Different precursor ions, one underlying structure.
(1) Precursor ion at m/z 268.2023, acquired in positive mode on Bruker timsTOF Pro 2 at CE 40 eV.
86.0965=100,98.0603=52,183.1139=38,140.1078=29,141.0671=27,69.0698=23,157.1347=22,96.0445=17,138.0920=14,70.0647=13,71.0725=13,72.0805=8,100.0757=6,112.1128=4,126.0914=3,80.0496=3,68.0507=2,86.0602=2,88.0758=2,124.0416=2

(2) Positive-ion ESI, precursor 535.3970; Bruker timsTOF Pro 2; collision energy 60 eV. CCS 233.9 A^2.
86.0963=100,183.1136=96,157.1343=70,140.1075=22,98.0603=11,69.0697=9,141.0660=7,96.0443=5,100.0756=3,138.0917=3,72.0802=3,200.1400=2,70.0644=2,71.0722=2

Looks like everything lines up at 267.1950 from 268.2023 as [M+H]+; 267.1949 from 535.3970 as [2M+H]+ neutral.
formula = C14H25N3O2
fragments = from the [M+H]+ precursor, 183.1139 C9H15N2O2+, 141.0671 C6H9N2O2+, 140.1078 C8H14NO+, 98.0603 C5H8NO+, 86.0965 C5H12N+
smiles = CCCN1CC(CNC(=O)NC2CC2(C)C)CC1=O
